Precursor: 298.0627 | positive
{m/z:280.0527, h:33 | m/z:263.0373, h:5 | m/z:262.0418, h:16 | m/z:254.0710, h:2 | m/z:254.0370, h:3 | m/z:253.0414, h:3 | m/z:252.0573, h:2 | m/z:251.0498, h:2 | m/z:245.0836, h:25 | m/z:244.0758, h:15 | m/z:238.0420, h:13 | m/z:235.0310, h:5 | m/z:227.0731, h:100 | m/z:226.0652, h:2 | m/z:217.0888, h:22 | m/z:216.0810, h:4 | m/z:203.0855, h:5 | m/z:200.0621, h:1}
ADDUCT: [M+H]+
FORMULA: C17H12ClNO2
FRAGMENTS: 280.0527 C17H11ClNO+; 245.0836 C17H11NO+; 217.0888 C16H11N+
SMILES: CC(=O)c1c(-c2ccccc2)c2cc(Cl)ccc2[nH]c1=O
INSTRUMENT: Orbitrap ID-X
COLLISION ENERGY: NCE 60
